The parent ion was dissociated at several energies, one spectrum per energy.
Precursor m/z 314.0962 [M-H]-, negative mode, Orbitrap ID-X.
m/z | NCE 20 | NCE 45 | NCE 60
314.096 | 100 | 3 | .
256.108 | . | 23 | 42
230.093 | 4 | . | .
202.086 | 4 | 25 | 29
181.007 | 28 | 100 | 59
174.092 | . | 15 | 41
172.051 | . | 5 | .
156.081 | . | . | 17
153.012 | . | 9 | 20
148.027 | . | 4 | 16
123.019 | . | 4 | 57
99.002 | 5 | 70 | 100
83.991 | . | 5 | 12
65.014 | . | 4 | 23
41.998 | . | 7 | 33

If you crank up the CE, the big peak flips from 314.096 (C16H16N3O2S-) to 99.002 (C3H3N2S-).
Fragments: 202.086 C12H12NO2-, 181.007 C7H5N2O2S-, 174.092 C11H12NO-, 153.012 C6H5N2OS-, 123.019 C5H3N2O2-, 99.002 C3H3N2S-, 83.991 C3H2NS-, 41.998 CNO-
Formula: C16H17N3O2S
Smiles: Cc1ccc(N2CC(C(=O)Nc3nccs3)CC2=O)c(C)c1
